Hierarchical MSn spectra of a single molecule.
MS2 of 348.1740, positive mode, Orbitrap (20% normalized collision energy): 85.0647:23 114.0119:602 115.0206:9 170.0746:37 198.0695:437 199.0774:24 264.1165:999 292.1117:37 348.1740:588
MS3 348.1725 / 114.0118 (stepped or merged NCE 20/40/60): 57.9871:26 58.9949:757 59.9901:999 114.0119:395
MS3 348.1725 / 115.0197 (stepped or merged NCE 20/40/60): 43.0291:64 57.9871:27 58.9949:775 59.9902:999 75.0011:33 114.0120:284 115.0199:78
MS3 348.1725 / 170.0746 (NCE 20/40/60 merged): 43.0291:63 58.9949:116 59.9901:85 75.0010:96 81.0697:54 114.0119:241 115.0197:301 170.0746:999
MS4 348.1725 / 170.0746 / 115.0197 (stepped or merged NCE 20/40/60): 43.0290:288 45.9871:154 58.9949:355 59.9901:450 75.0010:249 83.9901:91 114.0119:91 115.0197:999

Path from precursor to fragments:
C18H26N3O2S+, minus C15H22O2 gives C3H4N3S+
C18H26N3O2S+, minus C15H21O2 gives C3H5N3S+
C18H26N3O2S+, minus C11H14O2 gives C7H12N3S+, minus C4H7 gives C3H5N3S+
{"adduct": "[M+H]+", "formula": "C18H25N3O2S", "smiles": "CC(C)(C)c1ccc(OCc2nnc(NC(=O)CCCC)s2)cc1"}
